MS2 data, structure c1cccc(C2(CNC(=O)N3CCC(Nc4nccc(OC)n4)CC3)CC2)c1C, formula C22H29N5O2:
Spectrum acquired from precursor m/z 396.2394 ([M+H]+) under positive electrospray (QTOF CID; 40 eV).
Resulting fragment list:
above 30% of base peak: 126.067 [C5H8N3O+] 235.120 [C11H15N4O2+] | 5-30%: 84.081 [C5H10N+] 117.070 [C9H9+] 145.102 [C11H13+] 164.082 [C8H10N3O+] 192.115 [C10H14N3O+] 207.089 [C9H11N4O2+] 209.141 [C10H17N4O+] | below 5%: 109.040 [C5H5N2O+] 110.060 [C6H8NO+] 115.055 [C9H7+] 152.046
Ion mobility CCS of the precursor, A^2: 188.6
